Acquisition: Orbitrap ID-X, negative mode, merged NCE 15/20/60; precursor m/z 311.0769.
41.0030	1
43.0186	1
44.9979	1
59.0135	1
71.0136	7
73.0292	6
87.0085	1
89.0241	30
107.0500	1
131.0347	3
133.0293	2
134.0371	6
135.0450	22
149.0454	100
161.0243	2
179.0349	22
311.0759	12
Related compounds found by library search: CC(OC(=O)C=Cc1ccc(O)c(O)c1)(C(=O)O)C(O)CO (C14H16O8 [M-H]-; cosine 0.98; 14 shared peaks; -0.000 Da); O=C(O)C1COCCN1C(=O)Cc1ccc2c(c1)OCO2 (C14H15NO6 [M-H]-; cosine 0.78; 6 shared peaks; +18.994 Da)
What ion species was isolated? [M-H]-
What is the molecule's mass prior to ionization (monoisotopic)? 312.0845
Which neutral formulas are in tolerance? C14H16O8 (-1.1 ppm), C15H17FO4S (+3.3 ppm), C12H16ClF3N2O2 (-3.4 ppm); 30 CHNOPSFCl formulas within 5 ppm
Formula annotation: C14H16O8
Key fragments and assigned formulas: 179.0349 C9H7O4-; 149.0454 C5H9O5-; 135.0450 C8H7O2-; 89.0241 C3H5O3-; 71.0136 C3H3O2-
Neutral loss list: C9H6O3 (a caffeoyl unit) to 149.0454
Hallmark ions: 179.0349 = caffeate
State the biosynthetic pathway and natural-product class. Shikimates and Phenylpropanoids; Phenylpropanoids (C6-C3); Cinnamic acids and derivatives
Suggested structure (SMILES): CC(O)(C(=O)O)C(O)COC(=O)C=Cc1ccc(O)c(O)c1
Identity: 4-[(E)-3-(3,4-dihydroxyphenyl)prop-2-enoyl]oxy-2,3-dihydroxy-2-methylbutanoic acid
Occurrence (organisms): Bidens pilosa
